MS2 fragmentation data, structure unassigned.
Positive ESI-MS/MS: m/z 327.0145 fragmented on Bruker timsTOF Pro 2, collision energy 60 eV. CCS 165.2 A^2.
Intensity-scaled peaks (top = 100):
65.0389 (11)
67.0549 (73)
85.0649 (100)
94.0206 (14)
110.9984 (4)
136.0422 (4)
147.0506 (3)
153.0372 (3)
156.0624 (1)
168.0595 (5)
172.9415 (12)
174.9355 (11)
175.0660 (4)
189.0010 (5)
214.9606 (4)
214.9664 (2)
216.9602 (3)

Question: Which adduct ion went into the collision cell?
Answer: [M+H]+
Question: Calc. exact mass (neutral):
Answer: 326.0066
Question: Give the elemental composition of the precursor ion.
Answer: C13H13BrFN2O2+
Question: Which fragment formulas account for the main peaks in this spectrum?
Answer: 172.9415 C6H3BrF+; 94.0206 C6H3F+; 85.0649 C5H9O+; 67.0549 C5H7+; 65.0389 C5H5+
Question: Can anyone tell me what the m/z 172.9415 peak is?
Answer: C6H3BrF+
Question: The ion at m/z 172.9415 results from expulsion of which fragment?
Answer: C7H10N2O2
Question: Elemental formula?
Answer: C13H12BrFN2O2
Question: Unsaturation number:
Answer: 8
Question: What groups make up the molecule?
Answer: benzene ring, aryl fluoride, aryl bromide
Question: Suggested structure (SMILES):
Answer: Fc1cc(-c2noc(C3CCCCO3)n2)ccc1Br
